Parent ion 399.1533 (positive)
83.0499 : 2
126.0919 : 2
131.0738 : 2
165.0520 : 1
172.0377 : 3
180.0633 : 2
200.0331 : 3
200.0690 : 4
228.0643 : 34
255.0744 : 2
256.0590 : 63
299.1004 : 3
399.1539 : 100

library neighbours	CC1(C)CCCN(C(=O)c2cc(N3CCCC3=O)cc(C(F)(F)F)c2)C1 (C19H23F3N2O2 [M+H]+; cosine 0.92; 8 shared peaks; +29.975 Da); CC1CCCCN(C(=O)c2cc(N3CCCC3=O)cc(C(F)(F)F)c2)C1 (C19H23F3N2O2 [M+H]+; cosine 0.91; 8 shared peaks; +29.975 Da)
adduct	[M+H]+
neutral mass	398.1453
formula	C19H21F3N2O4
fragments	299.1004 C14H14F3N2O2+, 256.0590 C12H9F3NO2+, 228.0643 C11H9F3NO+, 200.0690 C10H9F3N+
smiles	O=C1CCCN1c1cc(C(=O)N2CCOCC23CCOC3)cc(C(F)(F)F)c1
name	1-(3-{2,9-dioxa-6-azaspiro[4.5]decane-6-carbonyl}-5-(trifluoromethyl)phenyl)pyrrolidin-2-one
instrument	Bruker timsTOF Pro 2
collision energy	stepped 20/40/60 eV
ccs	190.3
